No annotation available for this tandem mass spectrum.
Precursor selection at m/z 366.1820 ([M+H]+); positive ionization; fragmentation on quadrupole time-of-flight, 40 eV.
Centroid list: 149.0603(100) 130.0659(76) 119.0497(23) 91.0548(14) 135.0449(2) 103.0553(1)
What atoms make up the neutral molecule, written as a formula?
C21H23N3O3
Substructure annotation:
urea, benzene ring, indole
Propose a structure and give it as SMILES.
c1(CN(CC)C(=O)NC(C)c2ccc3c(c2)OCO3)ccc2[nH]ccc2c1
